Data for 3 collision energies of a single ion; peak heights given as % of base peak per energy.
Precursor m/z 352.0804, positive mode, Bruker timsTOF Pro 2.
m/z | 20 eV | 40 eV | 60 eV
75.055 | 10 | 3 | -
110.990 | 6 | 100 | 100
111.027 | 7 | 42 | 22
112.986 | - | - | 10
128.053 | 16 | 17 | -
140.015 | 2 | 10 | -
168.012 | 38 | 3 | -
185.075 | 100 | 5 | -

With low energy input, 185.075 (C8H13N2OS+) is the prominent product ion; with high energy input, 110.990 (C5H3OS+) is.
Adduct: [M+H]+
Fragments: 185.075 C8H13N2OS+, 168.012 C7H6NO2S+, 128.053 C6H10NS+, 111.027 C6H7S+, 110.990 C5H3OS+, 75.055 C2H7N2O+
Formula: C15H17N3O3S2
Smiles: c1csc(C(=O)NCC(=O)NCC(=O)NCCc2cccs2)c1
